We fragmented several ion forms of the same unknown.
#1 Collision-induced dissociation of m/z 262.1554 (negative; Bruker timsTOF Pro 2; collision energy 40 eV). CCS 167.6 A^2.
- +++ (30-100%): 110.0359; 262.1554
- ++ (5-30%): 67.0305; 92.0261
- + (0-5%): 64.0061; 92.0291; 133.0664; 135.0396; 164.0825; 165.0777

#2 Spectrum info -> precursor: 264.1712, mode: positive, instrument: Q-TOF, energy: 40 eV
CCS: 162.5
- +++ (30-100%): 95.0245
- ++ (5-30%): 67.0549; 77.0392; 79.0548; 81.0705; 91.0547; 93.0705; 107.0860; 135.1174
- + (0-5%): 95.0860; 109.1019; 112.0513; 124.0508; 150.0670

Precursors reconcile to 263.1627 from 262.1554 as [M-H]-; 263.1639 from 264.1712 as [M+H]+.
Formula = C14H21N3O2
Fragments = from the [M-H]- precursor, 110.0359 C4H4N3O-, 92.0261 C4H2N3-, 67.0305 C3H3N2-
Smiles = C1CCCCC12CCC(CNC(=O)c1cc[nH]n1)O2
